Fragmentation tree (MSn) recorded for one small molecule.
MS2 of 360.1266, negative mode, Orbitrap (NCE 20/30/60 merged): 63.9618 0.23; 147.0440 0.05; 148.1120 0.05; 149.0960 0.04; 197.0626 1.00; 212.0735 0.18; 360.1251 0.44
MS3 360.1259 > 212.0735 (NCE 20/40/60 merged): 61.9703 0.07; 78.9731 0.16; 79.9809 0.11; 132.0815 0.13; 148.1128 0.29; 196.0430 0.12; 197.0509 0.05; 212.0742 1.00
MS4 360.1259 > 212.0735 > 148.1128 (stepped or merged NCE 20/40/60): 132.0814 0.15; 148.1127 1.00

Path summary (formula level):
C19H22NO4S- -(C9H8O2)-> C10H14NO2S-
Adduct	[M-H]-
Formula	C19H23NO4S
Smiles	CC(C)(C)c1ccc(S(=O)(=O)NC(Cc2ccccc2)C(=O)O)cc1
